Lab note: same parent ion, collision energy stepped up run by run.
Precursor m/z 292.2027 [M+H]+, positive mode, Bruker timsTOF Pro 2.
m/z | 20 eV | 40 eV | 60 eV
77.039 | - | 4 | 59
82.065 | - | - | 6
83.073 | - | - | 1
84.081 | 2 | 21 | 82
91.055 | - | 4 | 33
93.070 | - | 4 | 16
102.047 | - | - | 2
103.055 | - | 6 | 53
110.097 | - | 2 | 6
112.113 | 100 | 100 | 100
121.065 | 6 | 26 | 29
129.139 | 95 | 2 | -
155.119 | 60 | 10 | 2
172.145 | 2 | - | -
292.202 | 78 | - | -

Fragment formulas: 155.119 C8H15N2O+, 129.139 C7H17N2+, 121.065 C8H9O+, 112.113 C7H14N+, 103.055 C8H7+, 93.070 C7H9+, 91.055 C7H7+, 84.081 C5H10N+
What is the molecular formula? C16H25N3O2
Write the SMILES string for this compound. CCN1CCCC(NC(=O)NC(C)c2cccc(O)c2)C1
